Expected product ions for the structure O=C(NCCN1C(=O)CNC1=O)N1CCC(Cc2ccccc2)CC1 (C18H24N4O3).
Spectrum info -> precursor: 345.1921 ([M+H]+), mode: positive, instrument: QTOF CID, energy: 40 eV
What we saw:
91.055;100 "C7H7+",99.056;3 "C4H7N2O+",105.071;4 "C8H9+",115.055;2 "C9H7+",117.071;38 "C9H9+",127.051;9 "C5H7N2O2+",129.071;5 "C10H9+",131.087;11 "C10H11+",157.102;6 "C12H13+",159.118;5 "C12H15+",160.115;2 "C11H14N+",174.128;4 "C12H16N+",176.144;28 "C12H18N+",202.124;13 "C13H16NO+"
Collision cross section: 190.3
